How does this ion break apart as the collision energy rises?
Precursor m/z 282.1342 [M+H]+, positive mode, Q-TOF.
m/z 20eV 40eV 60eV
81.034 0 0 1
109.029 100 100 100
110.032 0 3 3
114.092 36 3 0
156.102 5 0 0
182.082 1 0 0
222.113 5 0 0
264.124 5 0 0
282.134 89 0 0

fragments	114.092 C6H12NO+; 109.029 C6H5O2+
formula	C14H19NO5
smiles	Cc1occc1C(=O)N(CCC(=O)O)CC1CCCO1
name	3-[1-(2-methylfuran-3-yl)-N-[(oxolan-2-yl)methyl]formamido]propanoic acid
